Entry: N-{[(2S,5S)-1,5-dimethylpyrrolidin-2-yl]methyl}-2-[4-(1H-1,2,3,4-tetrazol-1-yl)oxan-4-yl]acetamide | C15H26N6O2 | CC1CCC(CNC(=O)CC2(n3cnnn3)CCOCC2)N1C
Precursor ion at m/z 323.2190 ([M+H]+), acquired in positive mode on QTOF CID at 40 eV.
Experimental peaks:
m/z | 相対強度 % | 帰属
79.0549 | 2 | C6H7+
81.0705 | 4 | C6H9+
84.0812 | 2 | C5H10N+
97.0658 | 2 | C6H9O+
98.0969 | 9 | C6H12N+
99.0560 | 12 | C4H7N2O+
110.0972 | 3 | C7H12N+
112.1129 | 100 | C7H14N+
125.0605 | 4 | C7H9O2+
155.1190 | 22 | C8H15N2O+
223.1814 | 12 | C13H23N2O+
253.1921 | 10 | C14H25N2O2+
